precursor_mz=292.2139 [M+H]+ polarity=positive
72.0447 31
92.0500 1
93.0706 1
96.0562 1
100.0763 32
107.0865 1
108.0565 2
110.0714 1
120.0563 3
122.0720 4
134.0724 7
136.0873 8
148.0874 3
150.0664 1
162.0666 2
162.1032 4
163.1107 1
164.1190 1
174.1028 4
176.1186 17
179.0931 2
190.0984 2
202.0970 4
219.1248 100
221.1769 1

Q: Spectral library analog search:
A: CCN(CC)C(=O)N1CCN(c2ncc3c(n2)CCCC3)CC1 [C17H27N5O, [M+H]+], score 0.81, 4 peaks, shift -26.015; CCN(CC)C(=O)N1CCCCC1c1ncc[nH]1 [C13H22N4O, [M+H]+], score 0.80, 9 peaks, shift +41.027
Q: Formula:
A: C15H25N5O
Q: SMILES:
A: CCN(CC)C(=O)N1CCCC(c2nncn2C2CC2)C1
Q: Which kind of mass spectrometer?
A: Bruker timsTOF Pro 2
Q: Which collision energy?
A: 40 eV
Q: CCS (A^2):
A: 167.9
